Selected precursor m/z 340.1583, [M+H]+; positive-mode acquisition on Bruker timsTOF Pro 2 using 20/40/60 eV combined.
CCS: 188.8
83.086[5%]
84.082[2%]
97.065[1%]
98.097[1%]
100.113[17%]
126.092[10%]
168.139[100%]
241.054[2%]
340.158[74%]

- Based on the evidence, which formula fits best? C17H25NO4S
- Main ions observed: 168.139 C10H18NO+; 126.092 C7H12NO+; 100.113 C6H14N+; 83.086 C6H11+
- Any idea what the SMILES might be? CC1CCN(C(=O)CCCOc2ccc(S(C)(=O)=O)cc2)CC1
